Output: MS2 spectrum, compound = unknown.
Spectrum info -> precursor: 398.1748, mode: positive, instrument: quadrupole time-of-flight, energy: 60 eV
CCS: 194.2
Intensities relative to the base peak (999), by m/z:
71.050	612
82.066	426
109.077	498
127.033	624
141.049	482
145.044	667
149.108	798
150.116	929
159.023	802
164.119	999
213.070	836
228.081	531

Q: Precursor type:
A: [M+H]+
Q: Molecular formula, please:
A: C18H27N3O5S
Q: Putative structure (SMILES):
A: CCc1nc(S(=O)(=O)N2CCC(C3CCCO3)C2C(=O)O)cn1CC1CC1
